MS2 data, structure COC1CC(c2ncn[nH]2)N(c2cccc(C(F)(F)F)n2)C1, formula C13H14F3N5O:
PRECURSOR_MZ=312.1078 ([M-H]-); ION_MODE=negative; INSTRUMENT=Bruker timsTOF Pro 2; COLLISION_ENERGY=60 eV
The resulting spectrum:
strong (>30%): 91.0303 [C5H3N2-] 161.0332 [C6H4F3N2-]
medium (5-30%): 68.9964 [CF3-] 94.0418 106.0413 [C5H4N3-] 108.0567 [C5H6N3-]
weak (<5%): 82.0411 [C3H4N3-] 107.0489 118.0405 [C6H4N3-] 120.0565 [C6H6N3-] 186.0283 238.0608
Ion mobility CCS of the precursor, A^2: 170.5
